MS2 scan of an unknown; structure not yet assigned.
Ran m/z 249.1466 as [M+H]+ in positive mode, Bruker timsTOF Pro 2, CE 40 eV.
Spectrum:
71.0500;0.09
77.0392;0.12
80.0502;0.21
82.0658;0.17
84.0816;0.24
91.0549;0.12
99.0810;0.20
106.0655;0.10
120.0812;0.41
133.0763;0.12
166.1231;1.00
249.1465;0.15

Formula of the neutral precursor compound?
C11H16N6O
Top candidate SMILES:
CCOCC1CCN(c2ccc3nnnn3n2)C1
